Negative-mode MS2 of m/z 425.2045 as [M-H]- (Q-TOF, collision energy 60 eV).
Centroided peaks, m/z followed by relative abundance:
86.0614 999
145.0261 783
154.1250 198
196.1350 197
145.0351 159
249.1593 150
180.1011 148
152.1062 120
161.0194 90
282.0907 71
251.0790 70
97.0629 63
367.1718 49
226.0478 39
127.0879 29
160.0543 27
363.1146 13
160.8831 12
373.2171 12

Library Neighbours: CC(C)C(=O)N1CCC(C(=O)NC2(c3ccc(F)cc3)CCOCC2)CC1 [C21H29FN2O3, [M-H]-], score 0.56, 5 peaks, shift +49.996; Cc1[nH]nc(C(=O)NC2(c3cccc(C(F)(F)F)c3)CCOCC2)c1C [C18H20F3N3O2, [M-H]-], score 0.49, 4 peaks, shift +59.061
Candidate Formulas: C27H32ClFO (-1.9 ppm), C22H29F3N2O3 (-2.9 ppm), C24H33ClF2O2 (-4.5 ppm), C20H34F3O4P (-6.8 ppm), C15H26N10O5 (+7.1 ppm); 109 CHNOPSFCl formulas within 10 ppm
Formula: C22H29F3N2O3
Fragments: 367.1718 C20H24F3NO2-; 152.1062 C9H14NO-; 145.0261 C7H4F3-; 86.0614 C4H8NO-
Smiles: CC(C)C(=O)N1CCC(C(=O)NC2(c3cccc(C(F)(F)F)c3)CCOCC2)CC1
